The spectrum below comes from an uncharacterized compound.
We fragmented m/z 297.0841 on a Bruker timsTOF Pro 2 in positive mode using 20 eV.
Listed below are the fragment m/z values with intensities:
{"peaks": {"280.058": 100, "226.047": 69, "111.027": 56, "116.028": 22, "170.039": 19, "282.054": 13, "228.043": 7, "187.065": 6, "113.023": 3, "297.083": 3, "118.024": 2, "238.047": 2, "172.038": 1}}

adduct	[M+H]+
neutral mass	296.0766
precursor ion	C12H17N4OS2+
fragments	280.058 C12H14N3OS2+; 226.047 C9H12N3S2+; 187.065 C6H11N4OS+; 170.039 C6H8N3OS+; 116.028 C3H6N3S+; 111.027 C6H7S+
neutral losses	H3N (ammonia) to 280.058
formula	C12H16N4OS2
rdbe	7
groups	amide, thioether, thiophene
smiles	Cc1nnc(SCCC(N)=O)n1CCc1cccs1
